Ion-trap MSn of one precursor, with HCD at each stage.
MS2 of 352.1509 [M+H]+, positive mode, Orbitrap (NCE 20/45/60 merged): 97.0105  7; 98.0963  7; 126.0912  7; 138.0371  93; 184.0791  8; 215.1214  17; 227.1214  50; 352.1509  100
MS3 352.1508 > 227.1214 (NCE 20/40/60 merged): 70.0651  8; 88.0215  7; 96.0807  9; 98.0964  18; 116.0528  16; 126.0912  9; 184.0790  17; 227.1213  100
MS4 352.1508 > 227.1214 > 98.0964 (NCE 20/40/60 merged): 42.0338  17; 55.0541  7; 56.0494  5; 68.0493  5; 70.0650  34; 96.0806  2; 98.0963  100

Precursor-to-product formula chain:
C17H26N3OS2+ -(C6H7NS)-> C11H19N2OS+ -(C5H7NOS)-> C6H12N+
Determine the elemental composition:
C17H25N3OS2
What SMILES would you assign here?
O=C(C1CCCN(Cc2nc3c(s2)CCC3)C1)N1CCSCC1
